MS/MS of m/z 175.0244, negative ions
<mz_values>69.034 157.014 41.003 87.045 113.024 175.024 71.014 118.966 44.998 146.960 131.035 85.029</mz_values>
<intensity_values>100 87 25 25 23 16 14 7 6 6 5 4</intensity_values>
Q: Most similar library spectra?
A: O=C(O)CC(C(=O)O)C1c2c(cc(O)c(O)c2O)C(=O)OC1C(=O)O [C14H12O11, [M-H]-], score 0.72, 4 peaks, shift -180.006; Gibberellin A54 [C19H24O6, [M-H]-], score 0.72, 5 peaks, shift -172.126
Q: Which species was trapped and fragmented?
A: [M-H]-
Q: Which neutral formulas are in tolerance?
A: C6H8O6 (-2.3 ppm), C5H3F3N4 (+4.0 ppm)
Q: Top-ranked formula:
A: C6H8O6
Q: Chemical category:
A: Organic acids and derivatives > Carboxylic acids and derivatives
Q: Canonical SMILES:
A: O=C(O)CC(CC(=O)O)C(=O)O
Q: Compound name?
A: Tricarballylic acid
Q: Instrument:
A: Orbitrap ID-X, MSn scans merged into one pseudo-MS2
Q: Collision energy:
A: NCE 20/30/40/60 merged
